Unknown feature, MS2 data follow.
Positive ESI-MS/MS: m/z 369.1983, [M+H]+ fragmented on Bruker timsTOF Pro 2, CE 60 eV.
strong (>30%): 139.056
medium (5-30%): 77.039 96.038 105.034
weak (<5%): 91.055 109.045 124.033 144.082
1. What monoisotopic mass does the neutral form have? 368.1900
2. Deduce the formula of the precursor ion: C22H26FN2O2+
3. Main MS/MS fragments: 139.056 C8H8FO+; 124.033 C7H5FO+; 109.045 C7H6F+; 96.038 C6H5F+
4. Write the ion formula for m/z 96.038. C6H5F+
5. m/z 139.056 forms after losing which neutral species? C14H18N2O
6. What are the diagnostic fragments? 109.045 = fluorobenzyl
7. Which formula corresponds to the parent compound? C22H25FN2O2
8. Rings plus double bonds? 11
9. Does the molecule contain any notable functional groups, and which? lactam, methoxy, aniline nitrogen, benzene ring, aryl fluoride
10. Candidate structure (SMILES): C1(=O)CCCN1CCC1CN(Cc2ccc(OC)c(F)c2)c2ccccc21
